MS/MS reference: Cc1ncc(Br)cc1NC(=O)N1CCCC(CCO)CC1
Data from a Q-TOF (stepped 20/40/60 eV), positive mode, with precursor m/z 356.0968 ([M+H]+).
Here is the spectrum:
**+++ (30-100%)** 212.9660 [C7H6BrN2O+]
**++ (5-30%)** 134.0477 [C7H6N2O+], 144.1386 [C8H18NO+], 356.0970 [C15H23BrN3O2+]
**+ (0-5%)** 79.0421 [C5H5N+], 105.0452 [C6H5N2+], 106.0527 [C6H6N2+], 133.0399 [C7H5N2O+], 184.9711 [C6H6BrN2+]
Ion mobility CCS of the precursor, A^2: 177.7
